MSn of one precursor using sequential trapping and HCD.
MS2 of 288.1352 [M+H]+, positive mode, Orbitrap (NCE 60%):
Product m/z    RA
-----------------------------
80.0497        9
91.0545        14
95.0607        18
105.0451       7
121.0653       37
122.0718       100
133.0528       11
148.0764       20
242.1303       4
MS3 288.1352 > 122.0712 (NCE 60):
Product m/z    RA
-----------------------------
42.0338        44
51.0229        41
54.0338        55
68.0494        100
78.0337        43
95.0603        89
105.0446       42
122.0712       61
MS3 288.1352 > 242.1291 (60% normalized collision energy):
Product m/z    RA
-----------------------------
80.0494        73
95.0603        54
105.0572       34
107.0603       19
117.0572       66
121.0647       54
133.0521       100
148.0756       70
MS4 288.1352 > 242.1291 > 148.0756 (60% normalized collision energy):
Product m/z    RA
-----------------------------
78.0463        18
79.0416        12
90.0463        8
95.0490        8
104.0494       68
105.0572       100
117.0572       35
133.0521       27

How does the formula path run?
C15H18N3O3+ -(C9H10O3)-> C6H8N3+
C15H18N3O3+ -(CH2O2)-> C14H16N3O+ -(C5H6N2)-> C9H10NO+
Q: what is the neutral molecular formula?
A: C15H17N3O3
Q: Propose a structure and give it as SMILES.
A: COc1cccc(C(O)C(=O)N2CCc3cn[nH]c3C2)c1
